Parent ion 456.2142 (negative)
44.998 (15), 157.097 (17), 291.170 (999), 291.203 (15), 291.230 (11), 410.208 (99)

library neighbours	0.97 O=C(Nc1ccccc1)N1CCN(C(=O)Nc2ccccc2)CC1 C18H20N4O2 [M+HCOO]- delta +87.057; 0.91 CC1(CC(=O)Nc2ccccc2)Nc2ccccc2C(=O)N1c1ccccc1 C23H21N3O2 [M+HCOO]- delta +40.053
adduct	[M+HCOO]-
neutral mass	411.2158
candidate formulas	C23H29N3O4 (+0.5 ppm), C17H35Cl2N5O2 (-1.9 ppm), C20H30FN3O5 (-2.3 ppm); 36 CHNOPSFCl formulas within 5 ppm
formula	C23H29N3O4
fragments	410.208 C23H28N3O4-, 291.170 C16H23N2O3-
smiles	COc1ccc(CCNC(=O)NC2CCCC(OC(=O)Nc3ccccc3)C2)cc1
instrument	Orbitrap ID-X
collision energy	15% (normalized)
